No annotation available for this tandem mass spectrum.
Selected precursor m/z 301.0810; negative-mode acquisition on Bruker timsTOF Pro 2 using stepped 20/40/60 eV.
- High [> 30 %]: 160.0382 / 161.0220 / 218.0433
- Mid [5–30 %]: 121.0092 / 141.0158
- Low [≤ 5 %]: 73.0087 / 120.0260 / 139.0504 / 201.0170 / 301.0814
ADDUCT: [M-H]-
NEUTRAL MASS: 302.0878
PRECURSOR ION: C13H12F3N2O3-
FRAGMENTS: 218.0433 C9H7F3NO2-; 161.0220 C7H4F3O-; 141.0158 C7H3F2O-; 139.0504 C6H7N2O2-; 121.0092 C7H2FO-
FORMULA: C13H13F3N2O3
RDBE: 7
GROUPS: amide, urea, benzene ring, trifluoromethyl
SMILES: O=C(NC(=O)COc1cccc(C(F)(F)F)c1)NC1CC1
NAME: 3-cyclopropyl-1-{2-[3-(trifluoromethyl)phenoxy]acetyl}urea
